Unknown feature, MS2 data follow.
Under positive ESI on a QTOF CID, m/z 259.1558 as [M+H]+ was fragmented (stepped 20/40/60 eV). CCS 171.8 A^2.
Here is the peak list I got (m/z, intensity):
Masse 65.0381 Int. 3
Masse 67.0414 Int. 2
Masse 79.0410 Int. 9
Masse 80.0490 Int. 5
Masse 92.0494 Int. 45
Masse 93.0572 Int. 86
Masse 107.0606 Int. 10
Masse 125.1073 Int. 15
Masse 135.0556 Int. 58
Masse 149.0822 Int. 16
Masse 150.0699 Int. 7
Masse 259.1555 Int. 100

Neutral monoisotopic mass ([M+H]+): 259.1558 - 1.0073 = 258.1485 Da
Note: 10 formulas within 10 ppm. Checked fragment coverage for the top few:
C6H20ClFN8 +0.7 ppm, 63%
C14H18N4O +1.8 ppm, 91%
C11H19FN4O2 -2.6 ppm, 68%
C12H23N2O2P -4.6 ppm, 62%
C7H15FN10 +7.8 ppm, 75%
With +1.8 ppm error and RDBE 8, C14H18N4O fits the fragments better than the alternatives.
Proposed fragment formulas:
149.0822 C7H9N4+, loss of C7H10O
135.0556 C7H7N2O+, loss of C7H12N2
125.1073 C7H13N2+, loss of C7H6N2O
107.0606 C6H7N2+, loss of C8H12N2O
93.0572 C6H7N+, loss of C8H12N3O
92.0494 C6H6N+, loss of C8H13N3O
79.0410 C5H5N+, loss of C9H14N3O
Rough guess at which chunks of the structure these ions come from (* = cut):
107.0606 *NCc1cccnc1
93.0572 *Cc1cccnc1
92.0494 *Cc1cccnc1
79.0410 *c1cccnc1
With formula C14H18N4O, the structure that explains the spectrum is c1cncc(CNc2nnc(CC3CCCC3)o2)c1.
